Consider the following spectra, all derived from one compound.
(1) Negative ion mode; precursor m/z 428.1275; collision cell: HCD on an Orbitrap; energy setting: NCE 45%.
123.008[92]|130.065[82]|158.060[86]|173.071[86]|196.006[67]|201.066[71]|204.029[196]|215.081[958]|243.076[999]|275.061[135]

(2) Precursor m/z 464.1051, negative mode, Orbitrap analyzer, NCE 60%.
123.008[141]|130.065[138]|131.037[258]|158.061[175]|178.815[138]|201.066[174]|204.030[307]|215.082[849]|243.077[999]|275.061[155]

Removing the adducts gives 429.1348 from 428.1275 as [M-H]-; 429.1357 from 464.1051 as [M+Cl]-.
Identify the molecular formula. C21H23N3O5S. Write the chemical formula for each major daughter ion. from the [M+Cl]- precursor, 243.077 C13H11N2O3-, 215.082 C12H11N2O2-, 201.066 C11H9N2O2-. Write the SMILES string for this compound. COc1ccc(-c2c(C)noc2NC(C)=O)cc1S(=O)(=O)N(C)c1ccc(C)cc1. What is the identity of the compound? N-(4-{4-METHOXY-3-[METHYL(4-METHYLPHENYL)SULFAMOYL]PHENYL}-3-METHYL-1,2-OXAZOL-5-YL)ACETAMIDE.
